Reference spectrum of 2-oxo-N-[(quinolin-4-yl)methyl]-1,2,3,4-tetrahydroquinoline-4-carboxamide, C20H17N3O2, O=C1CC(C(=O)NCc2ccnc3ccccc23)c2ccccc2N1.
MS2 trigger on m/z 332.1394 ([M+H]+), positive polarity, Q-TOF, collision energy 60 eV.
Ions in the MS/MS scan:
mz = 77.039 91.055 101.039 115.055 118.065 128.050 130.066 142.066 143.074 146.061 156.069 157.076 158.084
height = 0.029 0.052 0.070 0.249 0.059 1.000 0.286 0.181 0.231 0.309 0.031 0.104 0.071
assignment = [C6H5+] [C7H7+] [C8H5+] [C9H7+] [C8H8N+] [C9H6N+] [C9H8N+] [C10H8N+] [C10H9N+] [C9H8NO+] [C10H8N2+] [C10H9N2+] [C10H10N2+]
CCS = 175.2
